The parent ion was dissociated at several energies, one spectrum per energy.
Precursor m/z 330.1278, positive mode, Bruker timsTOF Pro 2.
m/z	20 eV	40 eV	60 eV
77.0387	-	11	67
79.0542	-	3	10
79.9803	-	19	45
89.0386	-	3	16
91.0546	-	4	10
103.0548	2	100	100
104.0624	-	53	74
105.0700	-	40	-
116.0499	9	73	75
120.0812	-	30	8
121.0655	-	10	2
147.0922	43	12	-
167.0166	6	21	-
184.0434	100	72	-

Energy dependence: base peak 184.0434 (C8H10NO2S+) at low CE -> 103.0548 (C8H7+) at high CE.
Note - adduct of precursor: [M+H]+. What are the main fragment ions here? 184.0434 C8H10NO2S+; 167.0166 C8H7O2S+; 147.0922 C9H11N2+; 120.0812 C8H10N+; 116.0499 C8H6N+; 105.0700 C8H9+; 104.0624 C8H8+; 103.0548 C8H7+. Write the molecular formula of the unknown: C17H19N3O2S. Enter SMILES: CC(c1cccc(S(N)(=O)=O)c1)N(C)Cc1ccc(C#N)cc1.
